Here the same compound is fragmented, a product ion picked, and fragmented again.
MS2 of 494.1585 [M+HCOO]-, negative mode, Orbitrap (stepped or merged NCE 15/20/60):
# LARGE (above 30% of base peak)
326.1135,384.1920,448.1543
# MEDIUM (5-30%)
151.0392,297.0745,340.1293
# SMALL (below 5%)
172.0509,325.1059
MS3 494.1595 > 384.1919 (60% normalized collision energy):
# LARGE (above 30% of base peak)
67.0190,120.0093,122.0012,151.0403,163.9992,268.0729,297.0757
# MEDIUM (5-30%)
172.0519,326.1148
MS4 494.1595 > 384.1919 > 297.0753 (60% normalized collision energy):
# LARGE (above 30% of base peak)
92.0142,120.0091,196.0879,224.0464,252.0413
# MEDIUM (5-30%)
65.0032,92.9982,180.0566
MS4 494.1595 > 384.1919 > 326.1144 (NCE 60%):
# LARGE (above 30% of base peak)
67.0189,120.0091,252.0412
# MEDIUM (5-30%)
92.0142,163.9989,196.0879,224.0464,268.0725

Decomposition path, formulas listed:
C22H28N3O8S- -(CH2O4S)-> C21H26N3O4- -(C4H10)-> C17H16N3O4-
Formula	C21H27N3O6S
Smiles	CCOc1cc(C(=O)Nc2ccc3c(c2)N(C)S(=O)(=O)N3C)cc(OCC)c1OCC
